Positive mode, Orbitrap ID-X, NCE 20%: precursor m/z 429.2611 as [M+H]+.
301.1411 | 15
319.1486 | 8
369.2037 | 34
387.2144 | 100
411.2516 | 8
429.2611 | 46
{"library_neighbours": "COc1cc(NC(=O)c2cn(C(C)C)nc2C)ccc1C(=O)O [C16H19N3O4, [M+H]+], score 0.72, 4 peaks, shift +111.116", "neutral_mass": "428.2536", "candidate_formulas": "C24H35F3O3 (0.0 ppm), C22H32N6O3 (+0.5 ppm), C19H41FN2O3S2 (-1.0 ppm); 39 CHNOPSFCl formulas within 5 ppm", "formula": "C22H32N6O3", "smiles": "c1(CC)cc(CC)n(-c2nc3c(c(=O)n(CC(=O)C(C)(C)C)c(=O)n3C)n2C(C)C)n1"}
